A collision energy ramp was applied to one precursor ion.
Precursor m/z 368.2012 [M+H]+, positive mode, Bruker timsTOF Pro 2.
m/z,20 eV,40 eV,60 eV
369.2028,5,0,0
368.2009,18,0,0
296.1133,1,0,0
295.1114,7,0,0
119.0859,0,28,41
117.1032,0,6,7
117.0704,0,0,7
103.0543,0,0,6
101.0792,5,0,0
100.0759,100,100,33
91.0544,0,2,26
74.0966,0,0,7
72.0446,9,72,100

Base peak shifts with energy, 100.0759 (C5H10NO+) first, then 72.0446 (C3H6NO+) at the top of the ramp.
- Assign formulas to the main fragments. 119.0859 C9H11+; 100.0759 C5H10NO+; 72.0446 C3H6NO+
- Give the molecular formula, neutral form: C18H29N3O3S
- Please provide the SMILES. CCN(CC)C(=O)N1CCN(S(=O)(=O)c2c(C)cc(C)cc2C)CC1
